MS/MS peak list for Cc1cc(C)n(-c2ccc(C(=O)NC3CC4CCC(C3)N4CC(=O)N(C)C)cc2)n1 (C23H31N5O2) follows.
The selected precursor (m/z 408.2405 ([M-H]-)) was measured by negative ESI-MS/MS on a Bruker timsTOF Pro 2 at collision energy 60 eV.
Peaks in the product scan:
abundant: 171.093 | less abundant: 95.061, 156.071
